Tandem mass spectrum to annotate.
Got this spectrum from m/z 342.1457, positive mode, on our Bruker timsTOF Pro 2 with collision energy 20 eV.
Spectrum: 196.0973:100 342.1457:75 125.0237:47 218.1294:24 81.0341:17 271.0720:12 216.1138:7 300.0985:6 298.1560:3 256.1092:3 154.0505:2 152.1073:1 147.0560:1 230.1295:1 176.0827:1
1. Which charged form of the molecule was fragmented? [M+H]+
2. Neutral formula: C18H19N3O4
3. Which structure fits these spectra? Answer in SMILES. CC(C)N(Cc1nc2ccccc2c(=O)[nH]1)Cc1ccc(C(=O)O)o1
